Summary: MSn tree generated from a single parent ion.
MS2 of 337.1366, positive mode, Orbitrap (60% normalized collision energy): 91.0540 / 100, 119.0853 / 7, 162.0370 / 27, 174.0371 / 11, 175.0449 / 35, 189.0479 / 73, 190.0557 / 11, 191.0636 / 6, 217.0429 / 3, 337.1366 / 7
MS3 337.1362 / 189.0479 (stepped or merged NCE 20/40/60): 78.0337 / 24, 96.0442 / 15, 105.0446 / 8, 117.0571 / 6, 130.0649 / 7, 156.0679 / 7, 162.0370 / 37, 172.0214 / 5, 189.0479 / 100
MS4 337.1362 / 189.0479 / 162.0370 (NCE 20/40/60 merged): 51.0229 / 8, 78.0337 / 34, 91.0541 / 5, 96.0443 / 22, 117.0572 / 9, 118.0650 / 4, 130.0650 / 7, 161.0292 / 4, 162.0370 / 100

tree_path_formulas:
C20H21N2OS+, minus C10H12O gives C10H9N2S+, minus CHN gives C9H8NS+
ADDUCT	[M+H]+
FORMULA	C20H20N2OS
SMILES	c1ccccc1C(CC)C(=O)NCc1ccnc(-c2cccs2)c1
